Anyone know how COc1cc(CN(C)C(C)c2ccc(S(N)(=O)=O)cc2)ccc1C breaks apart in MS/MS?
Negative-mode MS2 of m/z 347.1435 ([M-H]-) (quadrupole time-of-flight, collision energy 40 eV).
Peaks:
strong (>30%): 182.028 [C8H8NO2S-] 183.036 [C8H9NO2S-] 197.041
medium (5-30%): 118.066 [C8H8N-] 121.066 [C8H9O-] 133.077 196.044 [C9H10NO2S-] 211.055 [C9H11N2O2S-] 347.145 [C18H23N2O3S-]
weak (<5%): 106.043 [C7H6O-] 147.093 148.076 [C9H10NO-] 155.004 [C6H5NO2S-] 161.108 225.071 [C10H13N2O2S-]
